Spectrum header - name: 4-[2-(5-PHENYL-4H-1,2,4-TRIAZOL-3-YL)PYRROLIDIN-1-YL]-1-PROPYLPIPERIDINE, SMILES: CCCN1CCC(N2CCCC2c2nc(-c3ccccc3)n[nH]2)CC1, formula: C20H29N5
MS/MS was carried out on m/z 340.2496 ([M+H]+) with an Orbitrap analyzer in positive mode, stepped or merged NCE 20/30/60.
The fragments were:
m/z 55.0540: 11 C4H7+, 56.0492: 3 C3H6N+, 58.0648: 2 C3H8N+, 69.0695: 3 C5H9+, 70.0648: 5 C4H8N+, 72.0804: 5 C4H10N+, 84.0804: 11 C5H10N+, 98.0961: 23 C6H12N+, 110.0963: 6 C7H12N+, 124.1120: 11 C8H14N+, 126.1276: 100 C8H16N+, 195.1858: 25 C12H23N2+, 198.1021: 2 C12H12N3+, 340.2499: 49 C20H30N5+
